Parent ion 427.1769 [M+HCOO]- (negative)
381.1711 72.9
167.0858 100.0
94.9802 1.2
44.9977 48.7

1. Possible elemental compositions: C24H22N4O (-1.7 ppm), C15H27F5O5 (+2.2 ppm), C10H27N10O2PS (+2.7 ppm), C11H26F4N6O2S (+3.4 ppm), C21H31FOS2 (-3.5 ppm); 37 CHNOPSFCl formulas within 5 ppm
2. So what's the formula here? C24H22N4O
3. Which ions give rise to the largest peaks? 381.1711 C24H21N4O-; 167.0858 C13H11-
4. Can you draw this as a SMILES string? O=C(NCCn1cc(-c2cccnc2)cn1)C(c1ccccc1)c1ccccc1
5. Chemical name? 2,2-diphenyl-N-{2-[4-(pyridin-3-yl)-1H-pyrazol-1-yl]ethyl}acetamide
6. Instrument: Orbitrap ID-X
7. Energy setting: 15% (normalized)
